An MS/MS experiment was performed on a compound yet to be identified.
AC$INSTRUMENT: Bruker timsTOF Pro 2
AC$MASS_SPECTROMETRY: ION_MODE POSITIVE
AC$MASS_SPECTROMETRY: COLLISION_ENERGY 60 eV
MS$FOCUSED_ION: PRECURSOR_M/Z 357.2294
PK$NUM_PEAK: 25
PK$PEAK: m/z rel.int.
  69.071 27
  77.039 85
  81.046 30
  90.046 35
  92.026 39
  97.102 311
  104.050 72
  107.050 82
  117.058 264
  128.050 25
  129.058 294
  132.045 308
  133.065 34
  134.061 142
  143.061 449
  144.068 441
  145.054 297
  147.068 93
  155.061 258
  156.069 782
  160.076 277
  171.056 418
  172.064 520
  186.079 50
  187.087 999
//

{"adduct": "[M+H]+", "formula": "C20H28N4O2", "smiles": "COc1ccc(-n2ccc(CNC(=O)N(C)C3CCC(C)CC3)n2)cc1"}
